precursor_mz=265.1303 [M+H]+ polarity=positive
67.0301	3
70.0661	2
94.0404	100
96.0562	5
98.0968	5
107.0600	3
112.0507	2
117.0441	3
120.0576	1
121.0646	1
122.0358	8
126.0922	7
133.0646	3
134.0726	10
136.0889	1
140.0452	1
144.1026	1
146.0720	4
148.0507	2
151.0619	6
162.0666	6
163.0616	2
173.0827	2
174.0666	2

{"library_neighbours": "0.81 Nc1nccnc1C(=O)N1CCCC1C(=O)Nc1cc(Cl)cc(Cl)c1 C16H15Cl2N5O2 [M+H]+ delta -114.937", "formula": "C12H16N4O3", "fragments": "134.0726 C7H8N3+; 122.0358 C5H4N3O+; 94.0404 C4H4N3+", "smiles": "CC(CN(C(=O)c1nccnc1N)C1CC1)C(=O)O", "instrument": "Bruker timsTOF Pro 2", "collision_energy": "40 eV", "ccs": "155.2"}
